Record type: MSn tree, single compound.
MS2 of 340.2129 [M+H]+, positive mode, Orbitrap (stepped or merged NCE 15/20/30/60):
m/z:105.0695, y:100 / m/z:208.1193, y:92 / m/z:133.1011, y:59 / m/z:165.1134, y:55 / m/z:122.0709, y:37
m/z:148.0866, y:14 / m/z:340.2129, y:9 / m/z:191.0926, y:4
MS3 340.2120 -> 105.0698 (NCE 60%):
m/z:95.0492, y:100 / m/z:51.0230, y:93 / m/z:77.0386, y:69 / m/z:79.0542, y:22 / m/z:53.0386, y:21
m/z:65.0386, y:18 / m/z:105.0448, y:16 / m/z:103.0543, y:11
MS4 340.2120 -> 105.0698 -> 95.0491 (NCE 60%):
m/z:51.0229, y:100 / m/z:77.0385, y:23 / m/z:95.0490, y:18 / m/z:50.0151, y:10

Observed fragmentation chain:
C19H26N5O+ -(C11H17N5O)-> C8H9+
{"formula": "C19H25N5O", "smiles": "CCC(NC(=O)N1CCN(c2cccnn2)CC1)c1ccc(C)cc1"}
